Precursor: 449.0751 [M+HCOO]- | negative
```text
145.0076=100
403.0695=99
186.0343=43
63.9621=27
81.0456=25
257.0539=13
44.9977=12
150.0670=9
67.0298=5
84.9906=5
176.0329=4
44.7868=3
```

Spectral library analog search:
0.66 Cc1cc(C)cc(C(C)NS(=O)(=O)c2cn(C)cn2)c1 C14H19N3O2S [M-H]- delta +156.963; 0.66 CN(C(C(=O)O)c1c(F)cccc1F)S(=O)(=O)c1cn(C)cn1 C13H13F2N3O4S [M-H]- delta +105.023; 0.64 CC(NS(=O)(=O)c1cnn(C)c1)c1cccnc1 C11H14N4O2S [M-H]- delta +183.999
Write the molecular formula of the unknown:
C15H15F3N4O4S
Fragmentation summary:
403.0695 C15H14F3N4O4S-, 186.0343 C6H8N3O2S-, 145.0076 C4H5N2O2S-, 81.0456 C4H5N2-, 63.9621 O2S-
In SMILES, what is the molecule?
Cn1cnc(S(=O)(=O)NC2CCN(c3cccc(OC(F)(F)F)c3)C2=O)c1
Instrument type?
Orbitrap ID-X, MSn scans merged into one pseudo-MS2
CE:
stepped or merged NCE 15/20/40/60
